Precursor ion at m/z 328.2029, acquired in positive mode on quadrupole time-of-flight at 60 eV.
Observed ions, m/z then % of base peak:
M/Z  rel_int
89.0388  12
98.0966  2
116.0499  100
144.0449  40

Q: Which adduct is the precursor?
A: [M+H]+
Q: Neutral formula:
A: C19H25N3O2
Q: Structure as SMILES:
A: C1CC(CN2CCC(NC(=O)c3ccc4[nH]ccc4c3)CC2)CO1
Q: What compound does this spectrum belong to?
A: N-{1-[(oxolan-3-yl)methyl]piperidin-4-yl}-1H-indole-5-carboxamide
